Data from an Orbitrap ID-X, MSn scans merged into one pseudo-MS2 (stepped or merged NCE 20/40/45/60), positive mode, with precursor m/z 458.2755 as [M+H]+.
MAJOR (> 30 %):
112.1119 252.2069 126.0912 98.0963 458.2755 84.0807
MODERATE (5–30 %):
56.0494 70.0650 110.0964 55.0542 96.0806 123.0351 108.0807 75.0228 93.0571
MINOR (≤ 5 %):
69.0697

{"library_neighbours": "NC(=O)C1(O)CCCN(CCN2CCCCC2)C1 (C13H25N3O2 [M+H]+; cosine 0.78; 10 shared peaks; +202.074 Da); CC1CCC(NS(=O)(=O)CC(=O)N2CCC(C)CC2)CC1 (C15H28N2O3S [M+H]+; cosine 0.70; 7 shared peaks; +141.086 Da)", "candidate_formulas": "C16H39N7O6S (-0.1 ppm), C22H37F2N5OS (-1.0 ppm), C24H35N5O4 (-1.5 ppm), C17H40FN7O2S2 (+2.9 ppm); 41 CHNOPSFCl formulas within 5 ppm", "formula": "C24H35N5O4", "rdbe": "10", "smiles": "CCN1CCCC1CNC(=O)C1CCN(Cc2nc(-c3ccc(OC)c(OC)c3)no2)CC1"}
